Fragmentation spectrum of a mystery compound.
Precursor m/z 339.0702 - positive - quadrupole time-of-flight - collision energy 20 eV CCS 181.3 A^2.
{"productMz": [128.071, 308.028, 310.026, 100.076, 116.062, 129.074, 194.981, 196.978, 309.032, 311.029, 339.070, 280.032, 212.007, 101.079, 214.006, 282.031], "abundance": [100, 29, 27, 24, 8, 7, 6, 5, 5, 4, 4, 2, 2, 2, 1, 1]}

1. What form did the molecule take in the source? [M+H]+
2. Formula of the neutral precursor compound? C15H19BrN2O2
3. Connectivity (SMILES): CNC(=O)CCCC(=O)NC1CC1c1ccc(Br)cc1
4. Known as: N'-[2-(4-bromophenyl)cyclopropyl]-N-methylpentanediamide
